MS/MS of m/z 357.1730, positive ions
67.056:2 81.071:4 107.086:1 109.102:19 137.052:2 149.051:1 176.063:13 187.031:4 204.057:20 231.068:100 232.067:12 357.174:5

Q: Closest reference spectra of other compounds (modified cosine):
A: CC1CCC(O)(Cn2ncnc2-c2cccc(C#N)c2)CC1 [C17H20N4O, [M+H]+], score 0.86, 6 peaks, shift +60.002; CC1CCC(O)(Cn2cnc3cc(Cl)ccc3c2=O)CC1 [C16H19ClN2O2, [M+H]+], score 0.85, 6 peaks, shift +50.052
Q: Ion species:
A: [M+H]+
Q: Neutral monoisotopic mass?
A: 356.1649
Q: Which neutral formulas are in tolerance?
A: C11H28N6O3S2 (-2.0 ppm), C19H21FN4O2 (+2.4 ppm), C10H25ClN8O4 (-8.4 ppm); 62 CHNOPSFCl formulas within 10 ppm
Q: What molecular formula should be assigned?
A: C19H21FN4O2
Q: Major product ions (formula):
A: 231.068 C11H8FN4O+; 109.102 C8H13+; 81.071 C6H9+
Q: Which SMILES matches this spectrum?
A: c1nn(-c2ccc(F)cc2)c2ncn(CC3(O)CCC(C)CC3)c(=O)c12
Q: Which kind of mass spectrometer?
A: Bruker timsTOF Pro 2
Q: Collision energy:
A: 40 eV
Q: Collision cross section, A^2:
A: 187.9
